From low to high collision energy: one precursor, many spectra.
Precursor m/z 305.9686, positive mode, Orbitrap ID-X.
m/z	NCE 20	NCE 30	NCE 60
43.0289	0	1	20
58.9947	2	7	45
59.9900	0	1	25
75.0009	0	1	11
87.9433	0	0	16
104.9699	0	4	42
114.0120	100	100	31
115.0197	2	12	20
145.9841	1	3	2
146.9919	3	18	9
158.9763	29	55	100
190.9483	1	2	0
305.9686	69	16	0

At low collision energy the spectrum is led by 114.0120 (C3H4N3S+); at high energy, 158.9763 (C7H5Cl2+) takes over.
adduct: [M+H]+
fragments: 158.9763 C7H5Cl2+; 146.9919 C3H5N3S2+; 115.0197 C3H5N3S+; 114.0120 C3H4N3S+; 58.9947 C2H3S+
formula: C10H9Cl2N3S2
smiles: Nc1nnc(CSCc2ccc(Cl)cc2Cl)s1
